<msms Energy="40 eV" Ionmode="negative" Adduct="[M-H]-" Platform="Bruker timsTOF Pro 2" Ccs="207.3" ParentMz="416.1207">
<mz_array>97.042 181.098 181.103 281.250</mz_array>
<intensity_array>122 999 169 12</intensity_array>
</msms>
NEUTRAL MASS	417.1278
FORMULA	C21H24ClN3O2S
FRAGMENTS	181.098 C9H13N2O2-, 97.042 C4H5N2O-
SMILES	Clc1ccc(-c2nc(C)c(C(C)NC(=O)N(CC#C)CC3CCCO3)s2)cc1
